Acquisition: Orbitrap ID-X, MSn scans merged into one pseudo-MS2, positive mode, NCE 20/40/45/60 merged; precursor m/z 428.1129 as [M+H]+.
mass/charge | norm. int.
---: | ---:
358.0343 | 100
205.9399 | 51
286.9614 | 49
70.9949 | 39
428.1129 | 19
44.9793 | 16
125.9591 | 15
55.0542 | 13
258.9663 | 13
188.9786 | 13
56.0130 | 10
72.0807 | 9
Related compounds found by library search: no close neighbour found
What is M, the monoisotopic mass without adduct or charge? 427.1058
Deduce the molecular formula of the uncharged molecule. C18H25N3O3S3
Write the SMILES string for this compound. CCC(C)(C)NS(=O)(=O)c1cc(-c2nc(C)c(C(=O)N3CCCC3)s2)cs1
Name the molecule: 4-[4-METHYL-5-(PYRROLIDINE-1-CARBONYL)-1,3-THIAZOL-2-YL]-N-(2-METHYLBUTAN-2-YL)THIOPHENE-2-SULFONAMIDE
